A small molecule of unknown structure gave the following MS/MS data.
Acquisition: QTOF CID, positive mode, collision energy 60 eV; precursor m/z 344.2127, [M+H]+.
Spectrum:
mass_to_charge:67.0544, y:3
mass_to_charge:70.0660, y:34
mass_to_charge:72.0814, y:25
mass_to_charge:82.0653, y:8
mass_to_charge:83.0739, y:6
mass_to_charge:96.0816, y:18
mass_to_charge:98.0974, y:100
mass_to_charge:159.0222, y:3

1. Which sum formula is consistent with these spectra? C15H29N5O2S
2. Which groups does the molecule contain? tertiary amine; sulfonamide; piperidine; imidazole
3. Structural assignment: Cc1nc(S(=O)(=O)N(CCN(C)C)C2CCN(C)CC2)cn1C
